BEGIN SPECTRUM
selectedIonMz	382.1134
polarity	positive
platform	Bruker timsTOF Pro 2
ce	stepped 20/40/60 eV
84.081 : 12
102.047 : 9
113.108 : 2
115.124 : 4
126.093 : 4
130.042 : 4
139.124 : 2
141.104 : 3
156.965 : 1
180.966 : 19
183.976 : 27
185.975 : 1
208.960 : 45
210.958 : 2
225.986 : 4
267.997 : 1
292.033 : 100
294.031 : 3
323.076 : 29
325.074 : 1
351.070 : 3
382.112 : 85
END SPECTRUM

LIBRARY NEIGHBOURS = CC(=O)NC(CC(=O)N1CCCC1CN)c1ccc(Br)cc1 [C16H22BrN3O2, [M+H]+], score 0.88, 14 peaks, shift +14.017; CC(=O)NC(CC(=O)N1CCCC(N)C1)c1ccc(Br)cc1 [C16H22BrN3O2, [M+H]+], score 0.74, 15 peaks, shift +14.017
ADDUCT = [M+H]+
FORMULA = C17H24BrN3O2
SMILES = c1cc(C(CC(=O)N2CCCC2CNC)NC(C)=O)ccc1Br
